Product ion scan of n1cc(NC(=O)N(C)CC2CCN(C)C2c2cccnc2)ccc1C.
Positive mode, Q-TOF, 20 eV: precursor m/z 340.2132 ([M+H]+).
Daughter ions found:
206.165:100[C12H20N3+] 135.056:70[C7H7N2O+] 163.124:6[C10H15N2+] 207.164:5 156.081:5[C11H10N+]
Ion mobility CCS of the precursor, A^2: 186.1
